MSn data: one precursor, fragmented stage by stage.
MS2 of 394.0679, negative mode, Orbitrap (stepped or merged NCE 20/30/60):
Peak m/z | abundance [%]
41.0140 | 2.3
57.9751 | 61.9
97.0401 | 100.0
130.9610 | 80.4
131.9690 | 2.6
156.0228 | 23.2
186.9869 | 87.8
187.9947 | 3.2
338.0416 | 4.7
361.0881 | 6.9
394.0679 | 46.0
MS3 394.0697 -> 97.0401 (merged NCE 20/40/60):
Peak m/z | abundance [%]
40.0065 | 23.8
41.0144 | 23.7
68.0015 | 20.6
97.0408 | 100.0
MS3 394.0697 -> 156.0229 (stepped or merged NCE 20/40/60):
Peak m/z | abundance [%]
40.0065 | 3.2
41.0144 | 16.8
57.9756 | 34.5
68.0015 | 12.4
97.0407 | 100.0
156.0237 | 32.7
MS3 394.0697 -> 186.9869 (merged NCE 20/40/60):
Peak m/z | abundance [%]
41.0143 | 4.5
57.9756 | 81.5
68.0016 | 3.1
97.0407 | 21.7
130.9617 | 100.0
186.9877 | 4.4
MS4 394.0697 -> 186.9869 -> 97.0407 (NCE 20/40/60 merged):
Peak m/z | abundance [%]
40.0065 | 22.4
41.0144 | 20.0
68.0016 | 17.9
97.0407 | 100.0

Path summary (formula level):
C20H16N3O2S2- -(C15H10OS)-> C5H6N3OS-
Q: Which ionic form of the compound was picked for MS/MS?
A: [M-H]-
Q: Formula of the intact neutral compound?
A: C20H17N3O2S2
Q: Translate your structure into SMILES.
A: CCC(=O)Nc1nnc(SCC(=O)c2ccc3c(c2)Cc2ccccc2-3)s1
Q: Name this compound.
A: N-(5-{[2-(9H-fluoren-2-yl)-2-oxoethyl]sulfanyl}-1,3,4-thiadiazol-2-yl)propanamide
